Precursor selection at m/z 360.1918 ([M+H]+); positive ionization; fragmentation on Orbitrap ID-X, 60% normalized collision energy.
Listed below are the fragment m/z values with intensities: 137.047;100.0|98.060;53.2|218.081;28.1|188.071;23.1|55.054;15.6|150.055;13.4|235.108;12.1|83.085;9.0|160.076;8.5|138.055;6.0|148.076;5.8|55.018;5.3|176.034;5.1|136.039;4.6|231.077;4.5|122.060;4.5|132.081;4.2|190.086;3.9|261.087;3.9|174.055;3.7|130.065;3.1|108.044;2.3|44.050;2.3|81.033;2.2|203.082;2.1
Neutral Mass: 359.1845
Precursor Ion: C19H26N3O4+
Fragments: 235.108 C12H15N2O3+, 218.081 C12H12NO3+, 188.071 C11H10NO2+, 150.055 C8H8NO2+, 137.047 C7H7NO2+, 98.060 C5H8NO+, 83.085 C6H11+, 55.054 C4H7+
Formula: C19H25N3O4
Rdbe: 9
Groups: lactam, urea, benzene ring
Smiles: c1(N2CC(CNC(=O)NC3CCCCC3)CC2=O)ccc2c(c1)OCO2
